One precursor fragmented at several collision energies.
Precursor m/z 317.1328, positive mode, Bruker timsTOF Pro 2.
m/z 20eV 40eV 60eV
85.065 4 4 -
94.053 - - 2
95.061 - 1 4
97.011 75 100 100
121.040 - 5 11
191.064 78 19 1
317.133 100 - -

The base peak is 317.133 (C17H21N2O2S+) when the collision energy is low and 97.011 (C5H5S+) when it is high.
{"adduct": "[M+H]+", "fragments": "191.064 C10H11N2S+; 121.040 C6H5N2O+; 97.011 C5H5S+", "formula": "C17H20N2O2S", "smiles": "O=C(CC1CCCCO1)N(Cc1ccsc1)c1cccnc1", "name": "2-(oxan-2-yl)-N-(pyridin-3-yl)-N-[(thiophen-3-yl)methyl]acetamide"}
